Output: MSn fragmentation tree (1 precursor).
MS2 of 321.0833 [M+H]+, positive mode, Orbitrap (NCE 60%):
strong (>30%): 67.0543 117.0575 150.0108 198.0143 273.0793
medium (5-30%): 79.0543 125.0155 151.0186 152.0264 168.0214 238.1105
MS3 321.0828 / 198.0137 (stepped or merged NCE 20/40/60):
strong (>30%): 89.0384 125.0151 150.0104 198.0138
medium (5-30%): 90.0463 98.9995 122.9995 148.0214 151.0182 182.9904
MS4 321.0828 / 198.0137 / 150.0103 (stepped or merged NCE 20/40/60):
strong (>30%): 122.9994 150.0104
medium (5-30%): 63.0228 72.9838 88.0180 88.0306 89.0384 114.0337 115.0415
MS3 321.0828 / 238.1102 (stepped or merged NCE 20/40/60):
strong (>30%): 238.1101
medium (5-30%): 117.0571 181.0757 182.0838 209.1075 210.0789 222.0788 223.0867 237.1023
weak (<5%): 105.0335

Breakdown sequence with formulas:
C16H18ClN2OS+, minus CH4ClS gives C15H14N2O+
{"formula": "C16H17ClN2OS", "smiles": "CSc1nc2c(c(=O)n1-c1cccc(Cl)c1C)CCCC2"}
